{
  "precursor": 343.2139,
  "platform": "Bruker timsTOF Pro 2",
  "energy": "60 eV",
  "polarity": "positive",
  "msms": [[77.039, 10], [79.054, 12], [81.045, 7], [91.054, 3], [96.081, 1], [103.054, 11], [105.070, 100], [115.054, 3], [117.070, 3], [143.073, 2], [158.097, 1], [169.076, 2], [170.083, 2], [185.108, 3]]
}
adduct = [M+H]+
formula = C19H26N4O2
groups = amide; alcohol; tertiary amine; benzene ring; piperidine; pyrazole
smiles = NC(=O)CC1(O)CCCN(Cc2ccn(CCc3ccccc3)n2)C1
name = 2-(3-hydroxy-1-{[1-(2-phenylethyl)-1H-pyrazol-3-yl]methyl}piperidin-3-yl)acetamide
